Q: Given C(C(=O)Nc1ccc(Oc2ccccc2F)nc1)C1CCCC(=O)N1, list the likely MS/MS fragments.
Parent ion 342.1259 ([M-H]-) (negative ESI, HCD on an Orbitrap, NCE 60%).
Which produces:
MAJOR (above 30% of base peak): m/z 108.0324; 183.0557
MODERATE (5-30%): m/z 95.0297; 203.0618
MINOR (below 5%): m/z 41.9982; 93.0341
